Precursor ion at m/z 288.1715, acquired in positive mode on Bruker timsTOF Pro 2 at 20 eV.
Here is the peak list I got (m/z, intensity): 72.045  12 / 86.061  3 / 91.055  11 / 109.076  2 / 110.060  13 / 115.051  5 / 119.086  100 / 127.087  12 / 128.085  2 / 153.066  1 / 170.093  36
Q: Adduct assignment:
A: [M+H]+
Q: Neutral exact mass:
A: 287.1634
Q: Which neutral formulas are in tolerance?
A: C14H26NO3P (-2.8 ppm), C16H21N3O2 (+2.9 ppm), C10H23F2N3O4 (-5.0 ppm), C13H25ClF3N (+5.1 ppm), C11H19F2N7 (-9.7 ppm); 15 CHNOPSFCl formulas within 10 ppm
Q: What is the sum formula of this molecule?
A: C16H21N3O2
Q: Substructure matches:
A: urea; benzene ring
Q: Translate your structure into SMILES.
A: CCc1noc(C)c1NC(=O)NC(C)(C)c1ccccc1
